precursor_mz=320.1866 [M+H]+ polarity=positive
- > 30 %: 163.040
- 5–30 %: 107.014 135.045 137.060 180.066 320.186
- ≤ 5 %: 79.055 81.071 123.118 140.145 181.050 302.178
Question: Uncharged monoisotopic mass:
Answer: 319.1784
Question: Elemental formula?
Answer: C18H25NO4
Question: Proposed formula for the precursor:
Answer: C18H26NO4+
Question: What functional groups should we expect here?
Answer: amide; alcohol; benzene ring
Question: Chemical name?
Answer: N-(1-cyclohexyl-3-hydroxypropyl)-2,3-dihydro-1,4-benzodioxine-6-carboxamide
Question: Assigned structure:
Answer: O=C(NC(CCO)C1CCCCC1)c1ccc2c(c1)OCCO2
Question: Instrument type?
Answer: Bruker timsTOF Pro 2
Question: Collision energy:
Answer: stepped 20/40/60 eV
